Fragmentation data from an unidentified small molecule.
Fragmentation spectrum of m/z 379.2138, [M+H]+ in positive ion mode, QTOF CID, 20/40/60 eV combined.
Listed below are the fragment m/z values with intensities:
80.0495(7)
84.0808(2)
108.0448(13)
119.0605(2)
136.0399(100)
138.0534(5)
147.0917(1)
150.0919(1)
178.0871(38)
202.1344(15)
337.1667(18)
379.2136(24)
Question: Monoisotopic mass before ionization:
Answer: 378.2056
Question: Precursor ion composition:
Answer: C22H27N4O2+
Question: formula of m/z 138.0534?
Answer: C7H8NO2+
Question: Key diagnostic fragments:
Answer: 84.0808 = tetrahydropyridinium (piperidine type)
Question: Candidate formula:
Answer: C22H26N4O2
Question: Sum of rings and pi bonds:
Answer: 12
Question: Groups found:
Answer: amide; pyridine; piperidine
Question: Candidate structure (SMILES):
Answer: CCCOc1nc(C)ccc1C(=O)N1CCC(c2c[nH]c3ncccc23)CC1
